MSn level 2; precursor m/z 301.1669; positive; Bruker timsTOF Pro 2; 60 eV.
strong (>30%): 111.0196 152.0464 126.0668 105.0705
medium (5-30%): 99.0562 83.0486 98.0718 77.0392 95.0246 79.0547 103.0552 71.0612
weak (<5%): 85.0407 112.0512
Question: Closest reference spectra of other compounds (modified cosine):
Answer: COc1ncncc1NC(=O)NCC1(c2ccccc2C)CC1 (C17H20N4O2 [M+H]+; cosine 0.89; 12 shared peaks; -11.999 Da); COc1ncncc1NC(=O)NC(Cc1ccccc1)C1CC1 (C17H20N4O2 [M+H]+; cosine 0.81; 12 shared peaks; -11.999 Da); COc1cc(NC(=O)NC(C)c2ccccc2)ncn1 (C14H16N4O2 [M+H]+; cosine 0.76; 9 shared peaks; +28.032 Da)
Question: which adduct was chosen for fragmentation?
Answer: [M+H]+
Question: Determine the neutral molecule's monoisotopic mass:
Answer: 300.1586
Question: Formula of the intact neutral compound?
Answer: C16H20N4O2
Question: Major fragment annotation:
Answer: 152.0464 C6H6N3O2+, 126.0668 C5H8N3O+, 105.0705 C8H9+, 99.0562 C4H7N2O+, 98.0718 C4H8N3+, 95.0246 C4H3N2O+, 79.0547 C6H7+, 77.0392 C6H5+
Question: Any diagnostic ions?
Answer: 77.0392 = phenyl
Question: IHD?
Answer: 9
Question: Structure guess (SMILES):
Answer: CC(CNC(=O)Nc1cncnc1OC)c1cccc(C)c1
Question: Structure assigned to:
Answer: 3-(4-methoxypyrimidin-5-yl)-1-[2-(3-methylphenyl)propyl]urea
